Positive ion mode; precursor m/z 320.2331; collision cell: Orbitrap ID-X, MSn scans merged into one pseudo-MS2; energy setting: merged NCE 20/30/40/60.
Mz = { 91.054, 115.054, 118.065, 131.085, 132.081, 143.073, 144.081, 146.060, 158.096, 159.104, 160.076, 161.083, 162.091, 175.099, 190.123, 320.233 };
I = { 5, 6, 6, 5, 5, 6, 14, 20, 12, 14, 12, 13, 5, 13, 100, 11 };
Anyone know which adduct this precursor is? [M+H]+. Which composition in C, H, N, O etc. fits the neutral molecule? C18H29N3O2. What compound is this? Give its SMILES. COc1c(N)ccc2c1CCCC(N1CCN(CCO)CC1)C2.
